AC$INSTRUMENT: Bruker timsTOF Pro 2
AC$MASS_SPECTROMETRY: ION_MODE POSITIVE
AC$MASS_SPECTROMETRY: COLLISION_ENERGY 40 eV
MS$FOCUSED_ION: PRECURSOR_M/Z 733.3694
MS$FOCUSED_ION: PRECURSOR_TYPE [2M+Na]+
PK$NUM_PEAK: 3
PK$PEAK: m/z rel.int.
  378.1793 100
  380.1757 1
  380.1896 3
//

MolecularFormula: C20H25N3O3
MS2 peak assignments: 378.1793 C20H25N3NaO3+
